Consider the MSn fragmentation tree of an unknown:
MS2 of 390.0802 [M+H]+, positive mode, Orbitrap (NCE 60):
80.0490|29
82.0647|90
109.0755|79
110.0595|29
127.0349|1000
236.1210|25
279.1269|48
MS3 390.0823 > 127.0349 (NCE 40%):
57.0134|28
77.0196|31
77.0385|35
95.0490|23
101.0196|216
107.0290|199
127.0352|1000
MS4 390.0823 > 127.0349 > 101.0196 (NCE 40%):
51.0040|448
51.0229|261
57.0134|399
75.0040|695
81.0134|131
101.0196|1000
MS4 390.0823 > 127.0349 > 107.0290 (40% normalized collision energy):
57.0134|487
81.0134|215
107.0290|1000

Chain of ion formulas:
C19H15ClF2N3O2+ -(C12H10ClN3O2)-> C7H5F2+ -(C2H2)-> C5H3F2+
C19H15ClF2N3O2+ -(C12H10ClN3O2)-> C7H5F2+ -(FH)-> C7H4F+
Formula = C19H14ClF2N3O2
Smiles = O=C1CC(c2nc(-c3ccccc3Cl)no2)CN1Cc1ccc(F)cc1F
